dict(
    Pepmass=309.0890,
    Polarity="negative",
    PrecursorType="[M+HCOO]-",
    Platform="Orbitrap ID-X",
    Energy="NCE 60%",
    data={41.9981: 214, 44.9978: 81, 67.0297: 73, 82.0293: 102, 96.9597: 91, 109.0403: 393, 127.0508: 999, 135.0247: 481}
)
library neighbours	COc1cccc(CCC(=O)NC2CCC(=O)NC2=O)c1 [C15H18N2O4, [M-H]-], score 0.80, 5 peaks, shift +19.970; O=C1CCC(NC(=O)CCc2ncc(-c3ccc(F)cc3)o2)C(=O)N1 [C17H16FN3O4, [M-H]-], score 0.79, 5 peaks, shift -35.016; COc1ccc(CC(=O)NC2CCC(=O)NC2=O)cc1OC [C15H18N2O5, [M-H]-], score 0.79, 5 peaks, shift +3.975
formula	C13H13FN2O3
fragments	135.0247 C8H4FO-, 127.0508 C5H7N2O2-, 109.0403 C5H5N2O-, 82.0293 C4H4NO-, 41.9981 CNO-
smiles	O=C1CCC(NC(=O)Cc2ccc(F)cc2)C(=O)N1
